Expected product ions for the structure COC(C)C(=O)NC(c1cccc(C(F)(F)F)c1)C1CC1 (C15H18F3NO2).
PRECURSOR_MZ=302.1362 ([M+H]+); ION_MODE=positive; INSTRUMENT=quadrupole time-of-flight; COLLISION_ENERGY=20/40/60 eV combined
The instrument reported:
199.074/100
159.045/67
179.067/23
164.044/20
216.100/13
109.045/13
130.078/12
115.055/10
129.070/9
177.052/6
128.063/5
133.046/4
151.036/3
302.136/3
242.115/3
184.049/2
Collision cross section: 167.1
